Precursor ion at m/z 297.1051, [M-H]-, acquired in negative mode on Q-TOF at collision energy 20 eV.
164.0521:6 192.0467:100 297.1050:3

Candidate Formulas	C17H15FN2O2 (+2.1 ppm), C7H13F3N8O2 (+3.4 ppm), C14H19FN2O2S (-9.2 ppm); 35 CHNOPSFCl formulas within 10 ppm
Formula	C17H15FN2O2
Precursor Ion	C17H14FN2O2-
Rdbe	11
Smiles	O=C(Nc1ccc(F)cc1)C1CC(=O)N(c2ccccc2)C1
